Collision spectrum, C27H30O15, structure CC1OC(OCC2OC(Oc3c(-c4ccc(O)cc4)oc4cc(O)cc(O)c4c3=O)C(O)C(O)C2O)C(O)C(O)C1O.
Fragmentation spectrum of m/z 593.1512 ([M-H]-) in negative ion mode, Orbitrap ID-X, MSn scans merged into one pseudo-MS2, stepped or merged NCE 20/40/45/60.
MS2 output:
m/z 183.0449 Th, 12 / 211.0396 Th, 11 / 227.0345 Th, 46 / 229.0499 Th, 13 / 255.0291 Th, 100 / 284.0316 Th, 76 / 285.0394 Th, 67 / 593.1494 Th, 9.
